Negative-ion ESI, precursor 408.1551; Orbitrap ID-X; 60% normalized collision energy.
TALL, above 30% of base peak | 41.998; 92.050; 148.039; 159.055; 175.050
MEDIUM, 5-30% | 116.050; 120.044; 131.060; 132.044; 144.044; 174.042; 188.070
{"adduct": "[M-H]-", "formula": "C22H23N3O5", "diagnostic_ions": "41.998 = cyanate", "rdbe": "13", "smiles": "COC(=O)C(Cc1ccccc1)NC(=O)CCC1NC(=O)c2ccccc2NC1=O"}
